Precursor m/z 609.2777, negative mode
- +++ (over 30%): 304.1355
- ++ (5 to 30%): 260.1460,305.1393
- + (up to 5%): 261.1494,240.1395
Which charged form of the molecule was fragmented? [2M-H]-. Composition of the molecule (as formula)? C17H20FNO3. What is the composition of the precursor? C34H39F2N2O6-. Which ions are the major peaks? 304.1355 C17H19FNO3-, 260.1460 C16H19FNO-. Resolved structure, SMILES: O=C(O)c1ccc2c(c1)CN(C(=O)C1CCCC(F)C1)CC2. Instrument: Bruker timsTOF Pro 2. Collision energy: 40 eV. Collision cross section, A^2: 244.2.
